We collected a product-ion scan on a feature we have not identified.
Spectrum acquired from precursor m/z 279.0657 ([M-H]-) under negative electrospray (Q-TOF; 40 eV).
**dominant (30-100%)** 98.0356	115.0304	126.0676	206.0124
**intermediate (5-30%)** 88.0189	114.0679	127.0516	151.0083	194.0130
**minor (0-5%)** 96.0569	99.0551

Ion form [M-H]-; neutral M computed as 279.0657 + 1.0073 = 280.0730.
Formula: C12H13ClN4O2, +1.0 ppm, RDBE 8 (one of 44 candidates at 10 ppm).
The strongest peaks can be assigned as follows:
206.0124 C9H5ClN3O-, loss of C3H7NO
194.0130 C8H5ClN3O-, loss of C4H7NO
151.0083 C7H4ClN2-, loss of C5H8N2O2
115.0304 C7H3N2-, loss of C5H9ClN2O2
99.0551 C4H7N2O-, loss of C8H5ClN2O
98.0356 C3H4N3O-, loss of C9H8ClNO
Substructure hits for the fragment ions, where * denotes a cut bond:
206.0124 *CNc1nc(-c2cccc(Cl)c2)no1
194.0130 *Nc1nc(-c2cccc(Cl)c2)no1
99.0551 *NCC(=O)NCC
98.0356 *CNc1nc(*)no1
Candidate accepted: CCNC(=O)CNc1nc(-c2cccc(Cl)c2)no1, C12H13ClN4O2.
